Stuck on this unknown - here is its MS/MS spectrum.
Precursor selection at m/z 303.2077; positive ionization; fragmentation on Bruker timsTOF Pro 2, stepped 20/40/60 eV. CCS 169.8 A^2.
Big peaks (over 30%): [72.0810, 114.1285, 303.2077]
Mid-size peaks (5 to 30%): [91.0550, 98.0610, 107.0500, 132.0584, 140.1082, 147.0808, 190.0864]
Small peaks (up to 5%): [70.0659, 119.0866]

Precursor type [M+H-H2O]+; M(neutral) = 303.2077 + 17.0033 = 320.2110 Da.
Entry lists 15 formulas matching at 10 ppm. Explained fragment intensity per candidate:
C11H28N8OS +1.0 ppm, 77%
C18H28N2O3 +3.1 ppm, 100%
C12H29N6O2P +6.3 ppm, 100%
C11H25FN8O2 +7.9 ppm, 92%
C13H26F2N6O -8.2 ppm, 82%
Parsimony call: C18H28N2O3 (+3.1 ppm, RDBE 6) beats C12H29N6O2P, which covers the fragments equally but needs more heteroatom kinds.
Fragments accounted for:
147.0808 C10H11O+, loss of C8H16N2O
114.1285 C7H16N+, loss of C11H11NO2
98.0610 C5H8NO+, loss of C13H19NO
91.0550 C7H7+, loss of C11H20N2O2; benzyl/tropylium
72.0810 C4H10N+, loss of C14H17NO2
Possible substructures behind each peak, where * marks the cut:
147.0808 *CC1CCOc2ccccc21
114.1285 *N(CC(*)(C)C)C(C)C
98.0610 *CN(C(*)=O)C(C)C
72.0810 *CN(*)C(C)C
Best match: CC(C)N(CC(C)(C)O)C(=O)NCC1CCOc2ccccc21 [C18H28N2O3]
Any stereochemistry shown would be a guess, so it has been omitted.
